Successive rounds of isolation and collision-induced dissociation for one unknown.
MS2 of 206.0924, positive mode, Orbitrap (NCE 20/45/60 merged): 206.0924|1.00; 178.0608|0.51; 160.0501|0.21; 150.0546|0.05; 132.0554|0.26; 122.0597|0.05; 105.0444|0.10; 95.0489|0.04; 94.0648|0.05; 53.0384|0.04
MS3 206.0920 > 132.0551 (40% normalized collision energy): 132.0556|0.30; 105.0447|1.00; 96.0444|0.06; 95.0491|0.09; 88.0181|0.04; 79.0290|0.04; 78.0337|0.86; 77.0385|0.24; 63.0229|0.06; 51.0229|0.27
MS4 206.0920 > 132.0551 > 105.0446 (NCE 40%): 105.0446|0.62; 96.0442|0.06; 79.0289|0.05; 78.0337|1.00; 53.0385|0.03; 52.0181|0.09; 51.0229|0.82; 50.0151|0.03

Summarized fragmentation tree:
C10H12N3O2+ -(C3H6O2)-> C7H6N3+ -(CHN)-> C6H5N2+
adduct: [M+H]+
formula: C10H11N3O2
smiles: CCn1ncc2cc(C(=O)O)c(C)nc21
